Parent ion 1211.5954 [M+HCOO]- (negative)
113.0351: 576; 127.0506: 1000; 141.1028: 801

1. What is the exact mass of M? 1166.5985
2. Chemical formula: C56H78N16O12
3. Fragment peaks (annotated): 141.1028 C7H13N2O-; 127.0506 C5H7N2O2-
4. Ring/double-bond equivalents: 26
5. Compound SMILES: CCNC(=O)C1CCCN1C(=O)C(CCCN=C(N)N)NC(=O)C(CC(C)C)NC(=O)C(C)NC(=O)C(Cc1ccc(O)cc1)NC(=O)C(CO)NC(=O)C(Cc1c[nH]c2ccccc12)NC(=O)C(Cc1cnc[nH]1)NC(=O)C1CCC(=O)N1
6. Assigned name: Alarelin
7. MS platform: Orbitrap ID-X
8. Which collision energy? merged NCE 15/20/60
